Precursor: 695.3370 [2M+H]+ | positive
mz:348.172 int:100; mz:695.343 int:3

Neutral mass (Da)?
347.1645
Give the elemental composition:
C18H22FN3O3
Instrument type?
Bruker timsTOF Pro 2
Energy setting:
20 eV
CCS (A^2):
262.3
